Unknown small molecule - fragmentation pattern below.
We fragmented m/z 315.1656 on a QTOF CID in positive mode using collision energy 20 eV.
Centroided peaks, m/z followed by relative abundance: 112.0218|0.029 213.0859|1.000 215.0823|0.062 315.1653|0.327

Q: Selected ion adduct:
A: [M+H]+
Q: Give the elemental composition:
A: C14H23FN4OS
Q: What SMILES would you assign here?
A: CNC(=O)CN(C)CC1CC(F)CN1Cc1csc(C)n1
